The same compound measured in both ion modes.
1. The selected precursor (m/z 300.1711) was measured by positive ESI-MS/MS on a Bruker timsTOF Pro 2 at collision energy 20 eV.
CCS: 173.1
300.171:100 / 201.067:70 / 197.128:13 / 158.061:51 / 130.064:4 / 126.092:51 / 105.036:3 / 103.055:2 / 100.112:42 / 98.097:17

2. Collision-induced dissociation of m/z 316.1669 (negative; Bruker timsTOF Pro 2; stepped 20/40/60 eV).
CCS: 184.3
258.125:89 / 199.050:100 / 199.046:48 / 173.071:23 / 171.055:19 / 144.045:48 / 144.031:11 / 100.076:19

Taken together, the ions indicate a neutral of 317.1744 from 300.1711 as [M+H-H2O]+, 317.1742 from 316.1669 as [M-H]-.
Formula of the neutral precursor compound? C17H23N3O3. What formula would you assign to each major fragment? from the [M-H]- precursor, 258.125 C14H16N3O2-, 199.050 C11H7N2O2-, 173.071 C10H9N2O-, 144.045 C9H6NO-, 100.076 C5H10NO-. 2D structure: CCN(CC(C)(C)O)C(=O)NCc1coc(-c2ccccc2)n1. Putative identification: 3-ethyl-3-(2-hydroxy-2-methylpropyl)-1-[(2-phenyl-1,3-oxazol-4-yl)methyl]urea.
